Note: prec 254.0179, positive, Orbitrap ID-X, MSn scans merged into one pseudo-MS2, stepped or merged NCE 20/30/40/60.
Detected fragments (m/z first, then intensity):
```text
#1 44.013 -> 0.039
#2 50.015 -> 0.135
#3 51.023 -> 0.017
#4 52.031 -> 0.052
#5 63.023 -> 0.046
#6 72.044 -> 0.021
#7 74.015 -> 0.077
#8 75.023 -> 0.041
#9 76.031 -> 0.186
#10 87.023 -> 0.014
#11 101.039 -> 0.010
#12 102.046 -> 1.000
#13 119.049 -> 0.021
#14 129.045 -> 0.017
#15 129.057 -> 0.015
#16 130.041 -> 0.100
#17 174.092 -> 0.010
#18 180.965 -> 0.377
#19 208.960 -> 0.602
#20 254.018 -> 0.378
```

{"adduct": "[M+H]+", "precursor_ion": "C11H13BrNO+", "fragments": "208.960 C9H6BrO+; 180.965 C8H6Br+; 102.046 C8H6+", "neutral_losses": "C2H7N (dimethylamine or ethylamine) to 208.960", "formula": "C11H12BrNO", "class": "Cinnamic acid amides", "name": "Cinromide", "smiles": "CCNC(=O)C=Cc1cccc(Br)c1"}
